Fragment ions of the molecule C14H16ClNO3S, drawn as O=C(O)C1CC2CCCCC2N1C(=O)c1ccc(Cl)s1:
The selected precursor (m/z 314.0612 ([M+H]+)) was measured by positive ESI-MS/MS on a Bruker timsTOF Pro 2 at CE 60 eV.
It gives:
144.952; 100 C5H2ClOS+ / 124.112; 5 C8H14N+ / 116.957; 19 C4H2ClS+ / 81.070; 6 C6H9+ / 79.054; 5 C6H7+ / 72.984; 39
Ion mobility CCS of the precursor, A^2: 166.5
